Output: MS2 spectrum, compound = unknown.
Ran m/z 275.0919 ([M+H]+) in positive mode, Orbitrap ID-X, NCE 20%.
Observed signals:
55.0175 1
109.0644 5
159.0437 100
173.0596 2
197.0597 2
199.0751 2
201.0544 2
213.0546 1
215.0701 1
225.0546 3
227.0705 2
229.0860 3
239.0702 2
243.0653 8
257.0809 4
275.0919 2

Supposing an [M+H]+ ion, M works out to 275.0919 - 1.0073 = 274.0846 Da.
Entry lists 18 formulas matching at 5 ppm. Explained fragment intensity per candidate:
C15H14O5 +1.8 ppm, 96%
C13H16F2O2S +2.6 ppm, 23%
C7H18N2O7S +4.2 ppm, 81%
The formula C15H14O5 best accounts for the observed fragments, at +1.8 ppm and RDBE 9.
Proposed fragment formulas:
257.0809 C15H13O4+, loss of water (H2O)
243.0653 C14H11O4+, loss of methanol (CH4O)
225.0546 C14H9O3+, loss of CH6O2
159.0437 C10H7O2+, loss of C5H8O3
109.0644 C7H9O+, loss of C8H6O4
Matched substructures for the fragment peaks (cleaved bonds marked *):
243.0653 *C1=CC(=O)OC(C=Cc2ccc3c(c2)OCO3)C1
225.0546 *c1ccc(C=CC2CC(OC)=CC(=O)O2)cc1*
159.0437 *C(*)C=Cc1ccc2c(c1)OCO2
Structure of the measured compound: Methysticin, C15H14O5, C1=C(OC)CC(C=Cc2ccc3c(c2)OCO3)OC1=O.
